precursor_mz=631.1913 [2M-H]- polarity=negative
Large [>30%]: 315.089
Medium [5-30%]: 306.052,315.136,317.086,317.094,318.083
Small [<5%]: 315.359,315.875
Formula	C14H18ClFN2O3
Instrument	Bruker timsTOF Pro 2
Collision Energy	40 eV
Ccs	248.8
